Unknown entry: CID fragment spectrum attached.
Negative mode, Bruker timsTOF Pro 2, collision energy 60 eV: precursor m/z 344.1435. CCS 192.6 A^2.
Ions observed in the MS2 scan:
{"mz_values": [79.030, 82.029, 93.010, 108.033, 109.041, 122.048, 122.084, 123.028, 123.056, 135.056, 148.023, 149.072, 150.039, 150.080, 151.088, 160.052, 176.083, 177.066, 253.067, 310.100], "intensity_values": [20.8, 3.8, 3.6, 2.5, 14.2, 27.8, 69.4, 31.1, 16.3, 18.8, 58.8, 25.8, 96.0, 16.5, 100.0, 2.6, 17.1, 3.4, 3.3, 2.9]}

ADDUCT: [M-H]-
FORMULA: C18H23N3O2S
GROUPS: amide, thioether, benzene ring, pyrimidine
SMILES: CSc1cc(C)ccc1CNC(=O)c1c(C)nc(C(C)C)[nH]c1=O
